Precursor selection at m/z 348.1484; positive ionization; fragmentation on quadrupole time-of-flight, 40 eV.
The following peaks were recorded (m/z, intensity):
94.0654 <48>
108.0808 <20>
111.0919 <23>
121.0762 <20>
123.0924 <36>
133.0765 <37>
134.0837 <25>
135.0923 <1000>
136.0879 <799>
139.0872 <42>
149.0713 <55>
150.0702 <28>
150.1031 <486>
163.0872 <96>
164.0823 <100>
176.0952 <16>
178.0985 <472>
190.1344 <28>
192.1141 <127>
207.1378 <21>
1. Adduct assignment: [M+H]+
2. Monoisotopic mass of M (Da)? 347.1401
3. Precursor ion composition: C18H23ClN3O2+
4. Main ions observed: 164.0823 C8H10N3O+, 163.0872 C9H11N2O+, 150.1031 C8H12N3+, 149.0713 C8H9N2O+, 135.0923 C8H11N2+, 133.0765 C8H9N2+, 123.0924 C7H11N2+, 94.0654 C6H8N+
5. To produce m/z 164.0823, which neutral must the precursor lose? C10H13ClO
6. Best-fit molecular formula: C18H22ClN3O2
7. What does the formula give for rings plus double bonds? 9
8. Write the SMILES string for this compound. Cc1cc(Cl)ccc1OC(C)C(=O)NC1CCCc2nn(C)cc21
9. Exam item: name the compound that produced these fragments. 2-(4-chloro-2-methylphenoxy)-N-(2-methyl-4,5,6,7-tetrahydro-2H-indazol-4-yl)propanamide
